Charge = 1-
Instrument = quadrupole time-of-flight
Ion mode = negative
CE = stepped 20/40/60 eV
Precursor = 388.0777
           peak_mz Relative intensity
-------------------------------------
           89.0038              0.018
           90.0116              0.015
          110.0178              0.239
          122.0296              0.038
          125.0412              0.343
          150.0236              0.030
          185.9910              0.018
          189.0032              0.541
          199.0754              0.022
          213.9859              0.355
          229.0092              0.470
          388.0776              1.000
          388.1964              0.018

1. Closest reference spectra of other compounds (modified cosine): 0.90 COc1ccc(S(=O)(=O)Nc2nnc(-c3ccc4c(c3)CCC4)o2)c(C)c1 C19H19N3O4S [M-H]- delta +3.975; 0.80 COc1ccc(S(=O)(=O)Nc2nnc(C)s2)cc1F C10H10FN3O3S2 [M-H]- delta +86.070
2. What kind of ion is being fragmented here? [M-H]-
3. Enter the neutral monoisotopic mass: 389.0846
4. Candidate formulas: C12H16ClN7O6 (-0.2 ppm), C18H16FN3O4S (+1.1 ppm), C15H12FN7O5 (-8.8 ppm); 161 CHNOPSFCl formulas within 10 ppm
5. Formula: C18H16FN3O4S
6. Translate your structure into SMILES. COc1cc(S(=O)(=O)Nc2nnc(-c3ccc4c(c3)CCC4)o2)ccc1F
